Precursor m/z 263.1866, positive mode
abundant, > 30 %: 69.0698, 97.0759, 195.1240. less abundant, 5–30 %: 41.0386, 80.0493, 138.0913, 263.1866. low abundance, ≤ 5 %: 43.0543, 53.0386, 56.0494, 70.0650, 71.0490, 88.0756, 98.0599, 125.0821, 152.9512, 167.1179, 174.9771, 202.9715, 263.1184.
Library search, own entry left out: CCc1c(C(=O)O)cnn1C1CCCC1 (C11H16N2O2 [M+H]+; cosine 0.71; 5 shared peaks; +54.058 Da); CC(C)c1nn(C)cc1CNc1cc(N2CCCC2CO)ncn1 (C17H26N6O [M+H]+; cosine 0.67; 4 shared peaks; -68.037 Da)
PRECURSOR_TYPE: [M+H]+
Best-fit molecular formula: C14H22N4O
Structure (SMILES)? C1c2c(nnn2C2CC(C)C2)CCN1C(=O)C(C)C
Instrument: Orbitrap ID-X
Energy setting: NCE 30%
